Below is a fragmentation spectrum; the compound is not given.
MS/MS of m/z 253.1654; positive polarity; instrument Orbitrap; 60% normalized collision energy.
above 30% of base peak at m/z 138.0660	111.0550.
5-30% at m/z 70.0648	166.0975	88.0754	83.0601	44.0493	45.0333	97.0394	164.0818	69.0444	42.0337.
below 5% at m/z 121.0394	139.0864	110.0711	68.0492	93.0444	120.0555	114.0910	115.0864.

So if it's [M+H]+, the molecule itself is 253.1654 - 1.0073 = 252.1581 Da.
Accurate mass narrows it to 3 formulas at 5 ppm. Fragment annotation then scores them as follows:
C7H21ClN8 +1.4 ppm, 63%
C12H20N4O2 -2.0 ppm, 100%
C11H24O6 +3.3 ppm, 3%
The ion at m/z 111.0550 discriminates the candidates: C12H20N4O2 gives C5H7N2O+, while C7H21ClN8 offers no subformula.
Top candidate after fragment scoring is C12H20N4O2 at -2.0 ppm with RDBE 5.
Main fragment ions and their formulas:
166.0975 C8H12N3O+, loss of C4H9NO
138.0660 C6H8N3O+, loss of C6H13NO
111.0550 C5H7N2O+, loss of C7H14N2O
97.0394 C4H5N2O+, loss of C8H16N2O
88.0754 C4H10NO+, loss of C8H11N3O
83.0601 C4H7N2+, loss of C8H14N2O2
70.0648 C4H8N+, loss of C8H13N3O2
45.0333 C2H5O+, loss of C10H16N4O
44.0493 C2H6N+, loss of C10H15N3O2
Cleavage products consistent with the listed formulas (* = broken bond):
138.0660 *N(*)c1nccn(CC)c1=O
111.0550 *Cn1ccnc(*)c1=O
97.0394 *c1nccn(*)c1=O
83.0601 *N1CCN(*)CC1
With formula C12H20N4O2, the structure that explains the spectrum is c1(N2CCN(CCO)CC2)nccn(CC)c1=O.
